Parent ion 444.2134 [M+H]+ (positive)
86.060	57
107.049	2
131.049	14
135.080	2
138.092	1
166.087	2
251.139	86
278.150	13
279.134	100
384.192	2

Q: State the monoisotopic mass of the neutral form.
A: 443.2056
Q: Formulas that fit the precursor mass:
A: C23H29N3O6 (+1.1 ppm), C20H30FN3O7 (-1.5 ppm), C11H29F4N9O3S (+2.5 ppm); 64 CHNOPSFCl formulas within 5 ppm
Q: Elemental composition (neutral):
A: C23H29N3O6
Q: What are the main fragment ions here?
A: 279.134 C14H19N2O4+, 278.150 C14H20N3O3+, 251.139 C13H19N2O3+, 131.049 C9H7O+, 86.060 C4H8NO+
Q: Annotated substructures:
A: carboxylic acid; amide; alcohol; benzene ring; pyrrolidine
Q: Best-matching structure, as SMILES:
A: Cc1cc(C(C(=O)N2CC(O)CC2C(=O)NC(CC(=O)O)c2ccccc2)C(C)C)on1
Q: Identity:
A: VHL Ligand 8
Q: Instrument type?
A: Orbitrap ID-X
Q: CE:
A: NCE 20
